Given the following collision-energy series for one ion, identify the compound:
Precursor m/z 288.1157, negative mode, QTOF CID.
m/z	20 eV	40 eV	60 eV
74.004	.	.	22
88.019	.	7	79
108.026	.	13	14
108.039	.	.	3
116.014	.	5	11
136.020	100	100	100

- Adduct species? [M-H]-
- Fragmentation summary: 136.020 C7H3FNO-, 116.014 C7H2NO-, 108.026 C6H3FN-, 88.019 C6H2N-
- Predicted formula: C15H16FN3O2
- Assigned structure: NC1CC(C(=O)NCc2noc3ccc(F)cc23)C2CC12
